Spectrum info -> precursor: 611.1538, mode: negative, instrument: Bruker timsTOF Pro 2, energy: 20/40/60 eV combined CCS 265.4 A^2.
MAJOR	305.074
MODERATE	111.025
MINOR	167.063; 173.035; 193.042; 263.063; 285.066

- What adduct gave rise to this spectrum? [2M-H]-
- Formula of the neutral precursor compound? C15H12F2N2O3
- Assign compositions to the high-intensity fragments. 305.074 C15H11F2N2O3-, 173.035 C9H5N2O2-, 111.025 C6H4FO-
- Name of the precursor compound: N-(3-acetamido-4-fluorophenyl)-2-fluoro-4-hydroxybenzamide
- Resolved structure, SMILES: Oc1ccc(C(=O)Nc2ccc(F)c(NC(C)=O)c2)c(F)c1
